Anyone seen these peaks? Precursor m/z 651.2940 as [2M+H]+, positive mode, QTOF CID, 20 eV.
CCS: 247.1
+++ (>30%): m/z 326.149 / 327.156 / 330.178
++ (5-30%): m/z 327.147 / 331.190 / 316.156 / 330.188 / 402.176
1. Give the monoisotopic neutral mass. 325.1426
2. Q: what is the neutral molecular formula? C18H19N3O3
